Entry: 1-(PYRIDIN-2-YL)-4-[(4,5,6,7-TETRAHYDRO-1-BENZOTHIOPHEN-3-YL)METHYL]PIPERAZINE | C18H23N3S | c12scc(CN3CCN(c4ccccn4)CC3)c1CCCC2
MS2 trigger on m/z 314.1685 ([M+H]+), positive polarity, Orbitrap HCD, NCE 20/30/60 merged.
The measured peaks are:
# intense, >30%
151.0574 [C9H11S+]
# moderate, 5-30%
123.0260 [C7H7S+], 162.1025 [C9H12N3+], 314.1684 [C18H24N3S+]
